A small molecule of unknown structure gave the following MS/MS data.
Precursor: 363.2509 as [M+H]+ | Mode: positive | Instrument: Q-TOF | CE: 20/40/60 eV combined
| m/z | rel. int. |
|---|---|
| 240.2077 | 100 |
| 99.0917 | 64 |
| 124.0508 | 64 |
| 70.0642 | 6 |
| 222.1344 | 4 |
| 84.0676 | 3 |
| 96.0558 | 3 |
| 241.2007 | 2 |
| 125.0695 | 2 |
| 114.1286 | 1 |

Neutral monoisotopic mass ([M+H]+): 363.2509 - 1.0073 = 362.2436 Da
Of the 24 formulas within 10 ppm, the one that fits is C18H30N6O2 (+1.7 ppm, RDBE 7).
MS2 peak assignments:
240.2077 C13H26N3O+, loss of C5H5N3O
222.1344 C10H16N5O+, loss of C8H15NO
124.0508 C5H6N3O+, loss of C13H25N3O
99.0917 C5H11N2+, loss of C13H20N4O2
70.0642 C4H8N+, loss of C14H23N5O2
Annotation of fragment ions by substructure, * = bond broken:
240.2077 *N1CCN(CC(=O)N2CC(C)CC(C)C2)CC1
222.1344 *CN1CCN(C(=O)Nc2ccnn2C)CC1
124.0508 *C(=O)Nc1ccnn1C
99.0917 *CN1CCN(*)CC1
Record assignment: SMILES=C1CN(CC(=O)N2CC(C)CC(C)C2)CCN1C(=O)Nc1ccnn1C; formula=C18H30N6O2
